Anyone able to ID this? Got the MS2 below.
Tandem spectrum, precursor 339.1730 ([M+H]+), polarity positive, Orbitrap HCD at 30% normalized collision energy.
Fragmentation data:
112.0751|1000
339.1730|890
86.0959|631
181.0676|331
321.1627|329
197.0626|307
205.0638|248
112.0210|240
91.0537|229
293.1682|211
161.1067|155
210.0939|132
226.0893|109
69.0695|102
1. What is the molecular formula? C17H26N2O3S
2. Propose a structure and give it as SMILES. CC(C)(C)c1ccc(S(=O)(=O)NCC(=O)N2CCCCC2)cc1
